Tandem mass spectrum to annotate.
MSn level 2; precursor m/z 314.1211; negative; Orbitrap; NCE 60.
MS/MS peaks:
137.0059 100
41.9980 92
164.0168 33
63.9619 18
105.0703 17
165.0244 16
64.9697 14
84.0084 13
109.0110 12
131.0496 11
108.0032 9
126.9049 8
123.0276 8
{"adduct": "[M-H]-", "neutral_mass": "315.1293", "precursor_ion": "C18H20NO2S-", "fragments": "165.0244 C8H7NOS-; 164.0168 C8H6NOS-; 137.0059 C7H5OS-; 131.0496 C9H7O-; 109.0110 C6H5S-; 105.0703 C8H9-; 84.0084 C3H2NO2-; 41.9980 CNO-", "diagnostic_ions": "41.9980 = cyanate", "formula": "C18H21NO2S", "rdbe": "9", "groups": "amide, alcohol, thioether, benzene ring", "smiles": "CSc1ccc(C(O)CNC(=O)Cc2cccc(C)c2)cc1"}
